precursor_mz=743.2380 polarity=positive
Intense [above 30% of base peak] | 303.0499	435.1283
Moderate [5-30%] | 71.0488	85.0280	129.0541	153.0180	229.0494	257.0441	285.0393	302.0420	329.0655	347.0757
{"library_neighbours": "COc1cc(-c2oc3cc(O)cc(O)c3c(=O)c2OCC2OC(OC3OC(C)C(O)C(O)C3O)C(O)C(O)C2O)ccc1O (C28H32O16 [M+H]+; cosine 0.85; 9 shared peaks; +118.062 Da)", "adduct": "[M+H]+", "formula": "C33H42O19", "class": "Flavonoid glycosides", "groups": "phenol, alcohol, glycoside, benzene ring", "smiles": "CC1OC(OCC2OC(Oc3c(-c4ccc(OCCO)c(OCCO)c4)oc4cc(OCCO)cc(O)c4c3=O)C(O)C(O)C2O)C(O)C(O)C1O", "name": "Troxerutin", "instrument": "Orbitrap ID-X, MSn scans merged into one pseudo-MS2", "collision_energy": "NCE 15/20/40/60 merged"}
